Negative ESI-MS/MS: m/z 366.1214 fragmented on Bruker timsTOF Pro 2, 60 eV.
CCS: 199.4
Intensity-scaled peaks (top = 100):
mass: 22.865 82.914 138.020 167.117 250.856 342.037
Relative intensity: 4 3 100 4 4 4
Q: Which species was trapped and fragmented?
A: [M-H]-
Q: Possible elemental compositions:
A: C18H17N5O4 (+1.7 ppm), C11H19F6N5S (+5.8 ppm), C11H22FN7O2S2 (+7.2 ppm); 88 CHNOPSFCl formulas within 10 ppm
Q: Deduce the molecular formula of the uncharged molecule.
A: C18H17N5O4
Q: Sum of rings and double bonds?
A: 13
Q: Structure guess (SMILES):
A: CCn1cnnc1-c1cccc(NC(=O)COc2ccccc2[N+](=O)[O-])c1
